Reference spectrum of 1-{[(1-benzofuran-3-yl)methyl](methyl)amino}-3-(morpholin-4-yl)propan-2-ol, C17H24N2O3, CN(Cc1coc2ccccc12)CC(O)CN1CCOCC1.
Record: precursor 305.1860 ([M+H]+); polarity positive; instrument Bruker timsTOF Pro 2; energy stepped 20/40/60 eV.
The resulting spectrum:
# high [> 30 %]
131.050
# mid [5–30 %]
77.039	100.076	103.055	144.102	218.118	305.187
# low [≤ 5 %]
176.108
